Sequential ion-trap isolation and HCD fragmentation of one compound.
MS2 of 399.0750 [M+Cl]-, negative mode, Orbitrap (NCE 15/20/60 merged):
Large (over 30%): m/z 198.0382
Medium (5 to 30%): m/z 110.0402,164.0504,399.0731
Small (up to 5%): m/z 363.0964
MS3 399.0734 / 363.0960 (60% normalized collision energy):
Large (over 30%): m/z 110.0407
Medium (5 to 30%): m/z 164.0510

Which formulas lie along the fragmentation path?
C18H18ClF2N2O2S-, minus ClH gives C18H17F2N2O2S-
Formula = C18H18F2N2O2S
Smiles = O=C(CCSCCC(=O)Nc1cccc(F)c1)Nc1cccc(F)c1
Name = 3-{[3-(3-fluoroanilino)-3-oxopropyl]sulfanyl}-N-(3-fluorophenyl)propanamide
